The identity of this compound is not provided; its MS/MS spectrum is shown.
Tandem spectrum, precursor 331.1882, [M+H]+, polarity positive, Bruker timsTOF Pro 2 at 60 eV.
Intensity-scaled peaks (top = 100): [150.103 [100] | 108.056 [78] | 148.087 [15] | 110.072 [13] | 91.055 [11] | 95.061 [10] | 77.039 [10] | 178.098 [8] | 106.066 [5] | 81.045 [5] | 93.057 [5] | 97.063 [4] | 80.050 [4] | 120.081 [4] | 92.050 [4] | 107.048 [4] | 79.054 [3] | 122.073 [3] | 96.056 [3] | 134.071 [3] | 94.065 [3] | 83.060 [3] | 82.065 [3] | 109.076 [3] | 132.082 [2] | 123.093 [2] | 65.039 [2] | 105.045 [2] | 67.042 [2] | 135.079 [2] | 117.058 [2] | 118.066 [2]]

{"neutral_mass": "330.1804", "precursor_ion": "C16H23N6O2+", "fragments": "178.098 C9H12N3O+, 150.103 C8H12N3+, 148.087 C8H10N3+, 110.072 C5H8N3+, 108.056 C5H6N3+, 95.061 C5H7N2+, 81.045 C4H5N2+, 80.050 C5H6N+", "formula": "C16H22N6O2", "rdbe": "9", "groups": "lactam, alcohol, pyrazole", "smiles": "Cn1cc(N2CCCC(n3cc(CC(O)C4CC4)nn3)C2=O)cn1"}
